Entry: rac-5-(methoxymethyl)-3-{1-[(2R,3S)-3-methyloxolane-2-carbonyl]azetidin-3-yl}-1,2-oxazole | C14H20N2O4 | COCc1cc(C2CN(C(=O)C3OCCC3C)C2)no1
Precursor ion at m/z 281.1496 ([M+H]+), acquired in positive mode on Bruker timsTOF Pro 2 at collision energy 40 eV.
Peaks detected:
67.0550:4[C5H7+] 80.0488:3[C5H6N+] 85.0653:100[C5H9O+] 109.0770:5[C6H9N2+] 129.0458:10[C8H5N2+] 140.0712:29[C7H10NO2+] 169.0970:12[C8H13N2O2+]
CCS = 166.2
